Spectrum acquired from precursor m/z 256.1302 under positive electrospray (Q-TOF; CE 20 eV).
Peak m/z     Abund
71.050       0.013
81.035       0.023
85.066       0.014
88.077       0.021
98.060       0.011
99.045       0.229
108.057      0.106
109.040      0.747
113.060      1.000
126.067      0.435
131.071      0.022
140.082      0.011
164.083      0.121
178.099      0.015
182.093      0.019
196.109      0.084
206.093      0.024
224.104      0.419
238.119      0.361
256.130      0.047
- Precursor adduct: [M+H]+
- Chemical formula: C11H17N3O4
- Parent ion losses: H2O (water) to 238.119, CH4O (methanol) to 224.104
- Inferred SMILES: COCC(C)(CC(=O)O)NC(=O)c1cc(C)[nH]n1
